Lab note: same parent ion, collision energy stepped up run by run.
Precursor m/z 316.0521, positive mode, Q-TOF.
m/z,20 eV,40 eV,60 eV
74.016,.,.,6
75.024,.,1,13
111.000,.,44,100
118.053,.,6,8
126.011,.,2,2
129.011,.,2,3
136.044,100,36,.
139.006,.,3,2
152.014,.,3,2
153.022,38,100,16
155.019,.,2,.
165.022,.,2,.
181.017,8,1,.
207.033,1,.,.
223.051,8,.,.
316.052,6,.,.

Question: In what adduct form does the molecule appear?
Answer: [M+H]+
Question: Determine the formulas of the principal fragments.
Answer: 153.022 C7H6ClN2+, 136.044 C4H10NO2S+, 75.024 C6H3+
Question: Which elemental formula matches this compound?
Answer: C12H14ClN3O3S
Question: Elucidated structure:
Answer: CCS(=O)(=O)NC(C)c1nc(-c2cccc(Cl)c2)no1
Question: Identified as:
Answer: N-{1-[3-(3-chlorophenyl)-1,2,4-oxadiazol-5-yl]ethyl}ethane-1-sulfonamide
